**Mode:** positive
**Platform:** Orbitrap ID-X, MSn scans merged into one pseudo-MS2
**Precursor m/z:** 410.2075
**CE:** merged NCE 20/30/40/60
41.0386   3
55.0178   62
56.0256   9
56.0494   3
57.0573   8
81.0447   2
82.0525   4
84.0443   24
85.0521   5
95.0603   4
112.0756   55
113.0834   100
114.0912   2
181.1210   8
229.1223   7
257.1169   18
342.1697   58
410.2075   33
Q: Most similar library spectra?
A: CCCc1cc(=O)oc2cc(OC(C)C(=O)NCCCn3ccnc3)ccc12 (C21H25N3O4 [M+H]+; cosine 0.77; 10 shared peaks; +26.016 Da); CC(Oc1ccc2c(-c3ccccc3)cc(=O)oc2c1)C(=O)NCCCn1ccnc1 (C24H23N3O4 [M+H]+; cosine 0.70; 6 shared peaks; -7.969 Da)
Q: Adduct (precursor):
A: [M+H]+
Q: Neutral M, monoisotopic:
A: 409.2002
Q: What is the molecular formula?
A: C23H27N3O4
Q: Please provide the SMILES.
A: Cc1c(OC(C)C(=O)NCCCn2ccnc2)ccc2c3c(c(=O)oc12)CCCC3
